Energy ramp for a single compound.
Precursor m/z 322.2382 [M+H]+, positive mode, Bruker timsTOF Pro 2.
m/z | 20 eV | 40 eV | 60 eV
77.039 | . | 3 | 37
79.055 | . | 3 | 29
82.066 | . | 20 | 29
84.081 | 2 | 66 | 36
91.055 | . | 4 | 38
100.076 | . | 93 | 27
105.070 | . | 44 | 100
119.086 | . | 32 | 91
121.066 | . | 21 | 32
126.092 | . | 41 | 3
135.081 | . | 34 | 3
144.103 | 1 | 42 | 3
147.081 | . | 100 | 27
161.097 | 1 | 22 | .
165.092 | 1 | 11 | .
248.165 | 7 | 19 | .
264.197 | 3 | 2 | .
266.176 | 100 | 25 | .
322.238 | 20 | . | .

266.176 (C15H24NO3+) dominates at low energy and 105.070 (C8H9+) at high energy.
FRAGMENTS: 266.176 C15H24NO3+, 248.165 C15H22NO2+, 165.092 C10H13O2+, 161.097 C11H13O+, 147.081 C10H11O+, 144.103 C7H14NO2+, 135.081 C9H11O+, 126.092 C7H12NO+
FORMULA: C19H31NO3
SMILES: Cc1cccc(C)c1OCC(O)CNC1CC(C)(C)OC1(C)C
